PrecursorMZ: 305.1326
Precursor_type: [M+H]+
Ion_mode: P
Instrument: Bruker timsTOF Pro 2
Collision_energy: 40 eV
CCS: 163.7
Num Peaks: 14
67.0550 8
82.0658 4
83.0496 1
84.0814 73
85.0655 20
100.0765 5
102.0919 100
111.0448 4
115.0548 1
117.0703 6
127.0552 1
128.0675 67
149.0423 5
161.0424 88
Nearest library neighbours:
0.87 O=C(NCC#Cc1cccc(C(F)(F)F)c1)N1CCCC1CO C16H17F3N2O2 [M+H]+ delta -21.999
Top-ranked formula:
C16H20N2O2S
SMILES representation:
O=C(NCCc1csc2ccccc12)N1CCCC1CO
